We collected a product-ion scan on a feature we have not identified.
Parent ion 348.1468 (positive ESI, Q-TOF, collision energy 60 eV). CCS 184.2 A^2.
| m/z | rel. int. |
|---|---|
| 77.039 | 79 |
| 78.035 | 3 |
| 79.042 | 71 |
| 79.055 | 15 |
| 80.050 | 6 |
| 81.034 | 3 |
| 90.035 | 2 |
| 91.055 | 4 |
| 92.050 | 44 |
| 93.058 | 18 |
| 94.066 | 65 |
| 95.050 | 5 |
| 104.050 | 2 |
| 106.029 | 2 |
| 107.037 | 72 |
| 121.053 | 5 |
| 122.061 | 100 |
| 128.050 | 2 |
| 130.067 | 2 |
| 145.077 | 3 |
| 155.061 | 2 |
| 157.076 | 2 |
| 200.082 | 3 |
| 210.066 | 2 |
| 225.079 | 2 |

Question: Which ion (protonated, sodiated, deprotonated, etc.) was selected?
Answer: [M+H]+
Question: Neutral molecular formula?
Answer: C19H17N5O2
Question: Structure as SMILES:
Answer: COc1cccc(Cn2cnc3c(cnn3-c3ccccc3C)c2=O)n1
